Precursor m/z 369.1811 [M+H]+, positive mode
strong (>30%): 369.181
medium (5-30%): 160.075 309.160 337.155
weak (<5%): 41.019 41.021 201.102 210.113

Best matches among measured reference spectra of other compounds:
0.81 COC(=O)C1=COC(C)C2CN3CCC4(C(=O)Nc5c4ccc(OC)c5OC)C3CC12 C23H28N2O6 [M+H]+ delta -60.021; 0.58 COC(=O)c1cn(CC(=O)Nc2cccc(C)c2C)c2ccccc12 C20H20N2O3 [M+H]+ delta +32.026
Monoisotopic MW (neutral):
368.1736
Molecular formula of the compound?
C21H24N2O4
Which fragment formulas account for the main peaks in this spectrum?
337.155 C20H21N2O3+, 309.160 C19H21N2O2+, 160.075 C10H10NO+
Class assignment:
Indolizidines
Compound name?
Mitraphylline
Structure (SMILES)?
COC(=O)C1=COC(C)C2CN3CCC4(C(=O)Nc5ccccc54)C3CC12
Instrument:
Orbitrap ID-X
CE:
NCE 20
